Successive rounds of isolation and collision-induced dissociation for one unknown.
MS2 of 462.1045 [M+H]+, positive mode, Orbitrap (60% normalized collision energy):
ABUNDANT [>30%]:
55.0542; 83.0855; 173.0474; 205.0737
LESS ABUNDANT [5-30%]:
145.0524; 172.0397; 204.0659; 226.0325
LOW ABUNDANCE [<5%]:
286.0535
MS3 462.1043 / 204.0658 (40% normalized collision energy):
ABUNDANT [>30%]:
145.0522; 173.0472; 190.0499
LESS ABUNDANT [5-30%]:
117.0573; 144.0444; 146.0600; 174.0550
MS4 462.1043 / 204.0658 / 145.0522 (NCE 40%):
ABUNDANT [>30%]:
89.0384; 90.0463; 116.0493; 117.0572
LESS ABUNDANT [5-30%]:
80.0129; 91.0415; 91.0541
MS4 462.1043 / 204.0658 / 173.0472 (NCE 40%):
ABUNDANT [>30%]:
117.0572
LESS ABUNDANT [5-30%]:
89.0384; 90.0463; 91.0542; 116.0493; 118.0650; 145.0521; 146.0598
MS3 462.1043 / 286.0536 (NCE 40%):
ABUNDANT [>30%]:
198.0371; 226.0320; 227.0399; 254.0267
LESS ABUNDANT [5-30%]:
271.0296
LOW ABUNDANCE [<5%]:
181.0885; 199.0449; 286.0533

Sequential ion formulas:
C22H24NO6S2+, minus C11H14O3S2 gives C11H10NO3+, minus CH3O gives C10H7NO2+
FORMULA: C22H23NO6S2
SMILES: COC(=O)c1c(C)oc2ccc(N(C(=O)C3CCCCC3)S(=O)(=O)c3cccs3)cc12
